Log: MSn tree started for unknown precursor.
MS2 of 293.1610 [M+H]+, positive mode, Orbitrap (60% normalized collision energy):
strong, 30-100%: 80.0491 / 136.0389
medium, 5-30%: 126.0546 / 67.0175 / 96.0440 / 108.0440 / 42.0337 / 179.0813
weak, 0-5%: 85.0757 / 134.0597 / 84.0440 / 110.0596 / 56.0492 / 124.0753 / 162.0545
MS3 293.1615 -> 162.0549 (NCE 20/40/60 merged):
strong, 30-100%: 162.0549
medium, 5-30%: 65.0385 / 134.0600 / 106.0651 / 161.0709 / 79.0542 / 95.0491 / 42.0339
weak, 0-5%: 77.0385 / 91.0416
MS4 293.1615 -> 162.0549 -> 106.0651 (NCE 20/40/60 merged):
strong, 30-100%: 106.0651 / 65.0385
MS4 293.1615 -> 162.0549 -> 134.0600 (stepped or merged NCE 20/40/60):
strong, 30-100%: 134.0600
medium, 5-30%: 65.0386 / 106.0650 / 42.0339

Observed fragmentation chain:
C14H21N4O3+ -(C5H13N3O)-> C9H8NO2+ -(C2O2)-> C7H8N+
C14H21N4O3+ -(C5H13N3O)-> C9H8NO2+ -(CO)-> C8H8NO+
Which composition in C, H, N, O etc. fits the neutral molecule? C14H20N4O3. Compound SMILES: CCNC(=O)N1CCN(C(=O)c2ccn(C)c(=O)c2)CC1.
